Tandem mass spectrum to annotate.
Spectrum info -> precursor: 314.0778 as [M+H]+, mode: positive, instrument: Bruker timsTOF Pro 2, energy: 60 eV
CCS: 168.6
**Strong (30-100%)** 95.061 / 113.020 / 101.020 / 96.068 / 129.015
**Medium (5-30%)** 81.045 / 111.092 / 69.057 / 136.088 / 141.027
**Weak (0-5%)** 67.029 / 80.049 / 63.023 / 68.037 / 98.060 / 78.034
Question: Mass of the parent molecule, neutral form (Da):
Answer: 313.0697
Question: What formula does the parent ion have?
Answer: C13H14F2N3O2S+
Question: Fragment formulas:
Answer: 113.020 C6H3F2+; 95.061 C5H7N2+; 78.034 C5H4N+
Question: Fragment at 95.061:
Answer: C5H7N2+
Question: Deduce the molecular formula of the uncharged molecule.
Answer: C13H13F2N3O2S
Question: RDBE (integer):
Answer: 8
Question: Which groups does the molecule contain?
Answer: sulfonamide; benzene ring; pyrimidine; aryl fluoride
Question: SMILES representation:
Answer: CCc1cc(NS(=O)(=O)c2ccc(F)cc2F)nc(C)n1
